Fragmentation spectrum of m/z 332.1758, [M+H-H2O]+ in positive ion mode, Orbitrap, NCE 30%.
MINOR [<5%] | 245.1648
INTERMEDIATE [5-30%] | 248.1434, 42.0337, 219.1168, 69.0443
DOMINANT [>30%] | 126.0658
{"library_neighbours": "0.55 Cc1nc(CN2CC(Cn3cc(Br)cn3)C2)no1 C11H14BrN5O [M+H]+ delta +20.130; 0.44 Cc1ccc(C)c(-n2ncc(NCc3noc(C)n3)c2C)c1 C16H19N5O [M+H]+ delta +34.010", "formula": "C21H23N3O2", "fragments": "248.1434 C18H18N+; 219.1168 C17H15+; 126.0658 C5H8N3O+; 69.0443 C3H5N2+; 42.0337 C2H4N+", "smiles": "c1cc(C2(O)CCN(Cc3nc(C)no3)CC2)ccc1-c1ccccc1"}
